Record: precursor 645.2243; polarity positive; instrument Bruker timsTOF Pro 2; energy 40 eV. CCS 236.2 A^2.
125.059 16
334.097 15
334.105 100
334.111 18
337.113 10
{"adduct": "[2M+Na]+", "formula": "C16H14FN5O", "rdbe": "12"}
